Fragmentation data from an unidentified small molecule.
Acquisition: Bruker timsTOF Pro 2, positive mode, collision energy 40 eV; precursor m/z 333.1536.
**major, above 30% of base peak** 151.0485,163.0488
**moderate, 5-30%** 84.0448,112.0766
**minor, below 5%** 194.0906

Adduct [M+H]+ -> M = 333.1536 - 1.0073 = 332.1463 Da
Only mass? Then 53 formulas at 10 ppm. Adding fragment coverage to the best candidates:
C14H19F3N4O2 +0.9 ppm, 100%
C12H16N10O2 +1.7 ppm, 100%
C11H20F4N4O3 -2.5 ppm, 100%
C10H21N8O3P -3.3 ppm, 100%
C16H20N4O4 -6.4 ppm, 100%
Equally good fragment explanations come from C14H19F3N4O2 and C12H16N10O2. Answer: C14H19F3N4O2, with +0.9 ppm error and RDBE 6.
Observed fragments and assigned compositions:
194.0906 C7H11F3N3+, loss of C7H9NO2
163.0488 C6H6F3N2+, loss of C8H14N2O2
151.0485 C5H6F3N2+, loss of C9H14N2O2
112.0766 C6H10NO+, loss of C8H10F3N3O
84.0448 C4H6NO+, loss of C10H14F3N3O
Parts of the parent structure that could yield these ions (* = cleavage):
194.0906 *N(C)Cc1nccn1CC(F)(F)F
163.0488 *Cc1nccn1CC(F)(F)F
151.0485 *c1nccn1CC(F)(F)F
112.0766 *C1CC(=O)N(CC)C1
Answer: C14H19F3N4O2, CCN1CC(C(=O)N(C)Cc2nccn2CC(F)(F)F)CC1=O
